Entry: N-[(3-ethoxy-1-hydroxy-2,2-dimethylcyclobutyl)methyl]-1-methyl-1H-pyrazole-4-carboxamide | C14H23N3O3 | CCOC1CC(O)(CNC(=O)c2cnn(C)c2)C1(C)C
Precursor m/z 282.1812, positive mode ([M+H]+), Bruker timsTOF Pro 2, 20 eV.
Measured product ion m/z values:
ProductMz    RA (%)
  93.0704         6
 109.0403       100
 110.0971        40
 111.0809        11
 126.0668        11
 139.1122         5
 164.0825         8
 218.1296        19
Ion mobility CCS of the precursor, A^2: 167.6
